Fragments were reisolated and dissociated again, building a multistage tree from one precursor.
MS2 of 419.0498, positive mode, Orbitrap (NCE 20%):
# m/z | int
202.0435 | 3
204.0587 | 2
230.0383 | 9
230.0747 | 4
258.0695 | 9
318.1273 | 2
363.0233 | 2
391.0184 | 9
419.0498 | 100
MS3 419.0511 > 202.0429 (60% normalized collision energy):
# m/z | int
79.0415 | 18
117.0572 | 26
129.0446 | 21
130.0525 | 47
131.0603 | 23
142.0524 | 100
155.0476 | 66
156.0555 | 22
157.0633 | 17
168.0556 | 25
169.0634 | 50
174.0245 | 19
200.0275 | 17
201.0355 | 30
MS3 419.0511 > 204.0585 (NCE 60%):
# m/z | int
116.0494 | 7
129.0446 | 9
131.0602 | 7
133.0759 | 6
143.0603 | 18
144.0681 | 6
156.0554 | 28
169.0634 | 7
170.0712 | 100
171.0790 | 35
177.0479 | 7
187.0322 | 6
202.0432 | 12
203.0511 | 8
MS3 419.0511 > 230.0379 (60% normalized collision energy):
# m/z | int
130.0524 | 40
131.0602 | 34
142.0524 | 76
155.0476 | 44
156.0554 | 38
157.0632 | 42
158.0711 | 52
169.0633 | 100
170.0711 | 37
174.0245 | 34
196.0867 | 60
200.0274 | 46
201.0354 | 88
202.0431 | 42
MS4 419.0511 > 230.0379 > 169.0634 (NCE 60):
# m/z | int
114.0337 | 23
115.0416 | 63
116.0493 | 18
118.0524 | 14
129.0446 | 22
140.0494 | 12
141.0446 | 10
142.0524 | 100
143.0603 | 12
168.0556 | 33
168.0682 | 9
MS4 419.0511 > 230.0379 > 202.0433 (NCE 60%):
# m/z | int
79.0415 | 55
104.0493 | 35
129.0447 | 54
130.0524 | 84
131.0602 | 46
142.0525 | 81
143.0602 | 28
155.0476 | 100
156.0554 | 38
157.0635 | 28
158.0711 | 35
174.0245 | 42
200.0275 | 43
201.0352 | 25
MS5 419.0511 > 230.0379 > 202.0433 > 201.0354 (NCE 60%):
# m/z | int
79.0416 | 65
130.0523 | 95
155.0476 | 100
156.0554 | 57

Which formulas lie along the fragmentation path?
C19H17Cl2N4OS+ -(C9H9Cl2NO)-> C10H8N3S+
C19H17Cl2N4OS+ -(C9H7Cl2NO)-> C10H10N3S+
C19H17Cl2N4OS+ -(C8H9Cl2N)-> C11H8N3OS+ -(CHOS)-> C10H7N3+
C19H17Cl2N4OS+ -(C8H9Cl2N)-> C11H8N3OS+ -(CO)-> C10H8N3S+ -(H)-> C10H7N3S+
{"adduct": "[M+H]+", "formula": "C19H16Cl2N4OS", "smiles": "N#Cc1cc2c(nc1SCC(=O)Nc1cc(Cl)ccc1Cl)C1CCN2CC1"}
